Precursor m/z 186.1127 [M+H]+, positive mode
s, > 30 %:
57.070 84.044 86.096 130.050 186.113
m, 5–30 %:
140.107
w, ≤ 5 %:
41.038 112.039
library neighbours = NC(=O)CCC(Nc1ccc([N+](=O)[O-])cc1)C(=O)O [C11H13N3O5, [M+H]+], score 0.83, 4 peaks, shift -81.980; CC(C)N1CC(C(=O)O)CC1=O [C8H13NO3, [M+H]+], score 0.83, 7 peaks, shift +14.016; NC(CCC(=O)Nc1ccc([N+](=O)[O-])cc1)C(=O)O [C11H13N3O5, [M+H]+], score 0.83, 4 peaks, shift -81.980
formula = C9H15NO3
precursor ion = C9H16NO3+
fragments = 140.107 C8H14NO+; 130.050 C5H8NO3+; 86.096 C5H12N+; 84.044 C4H6NO+; 57.070 C4H9+
neutral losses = CH2O2 (formic acid (or H2O + CO)) to 140.107, C4H8 (butene) to 130.050
diagnostic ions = 57.070 = butyl cation
smiles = CC(C)CN1CC(C(=O)O)CC1=O
instrument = Orbitrap ID-X
collision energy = NCE 30
